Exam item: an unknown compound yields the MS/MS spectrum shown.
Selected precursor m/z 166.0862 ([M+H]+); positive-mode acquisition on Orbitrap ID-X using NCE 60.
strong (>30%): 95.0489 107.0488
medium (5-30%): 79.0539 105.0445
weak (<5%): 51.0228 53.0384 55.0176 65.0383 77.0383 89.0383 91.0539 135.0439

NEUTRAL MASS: 165.0790
PRECURSOR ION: C9H12NO2+
FRAGMENTS: 135.0439 C8H7O2+; 107.0488 C7H7O+; 95.0489 C6H7O+; 79.0539 C6H7+; 77.0383 C6H5+
NEUTRAL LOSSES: CH5N (methylamine) to 135.0439
DIAGNOSTIC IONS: 77.0383 = phenyl
FORMULA: C9H11NO2
RDBE: 5
GROUPS: carboxylic acid; secondary amine; benzene ring
SMILES: CNCc1ccc(C(=O)O)cc1
